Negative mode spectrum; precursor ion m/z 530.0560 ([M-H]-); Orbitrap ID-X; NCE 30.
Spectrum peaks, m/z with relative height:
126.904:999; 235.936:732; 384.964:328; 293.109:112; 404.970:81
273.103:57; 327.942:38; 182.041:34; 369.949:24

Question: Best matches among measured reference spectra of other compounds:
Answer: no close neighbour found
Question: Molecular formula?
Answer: C21H21F3IN3O2
Question: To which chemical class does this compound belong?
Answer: Benzenoids > Benzene and substituted derivatives > Benzoic acids and derivatives
Question: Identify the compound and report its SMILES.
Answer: c1(C(=O)N2CC(O)(C3CCCCN3)C2)ccc(F)c(F)c1Nc1ccc(I)cc1F
Question: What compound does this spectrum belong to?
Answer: Cobimetinib
